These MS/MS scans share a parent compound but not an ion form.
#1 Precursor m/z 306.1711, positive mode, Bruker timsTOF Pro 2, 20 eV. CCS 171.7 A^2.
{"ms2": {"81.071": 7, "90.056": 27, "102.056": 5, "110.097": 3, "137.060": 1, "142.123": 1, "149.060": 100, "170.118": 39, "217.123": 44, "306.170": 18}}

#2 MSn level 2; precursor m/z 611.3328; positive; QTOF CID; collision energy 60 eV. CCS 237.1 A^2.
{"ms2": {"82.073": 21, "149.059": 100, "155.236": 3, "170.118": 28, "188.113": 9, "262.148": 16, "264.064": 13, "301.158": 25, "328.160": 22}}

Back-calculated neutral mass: 305.1638 from 306.1711 as [M+H]+, 305.1628 from 611.3328 as [2M+H]+.
- What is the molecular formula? C17H23NO4
- Top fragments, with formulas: from the [2M+H]+ precursor, 170.118 C9H16NO2+; 149.059 C9H9O2+
- Putative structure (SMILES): COCC(=O)NCC1(c2ccc3c(c2)OCCO3)CCCC1
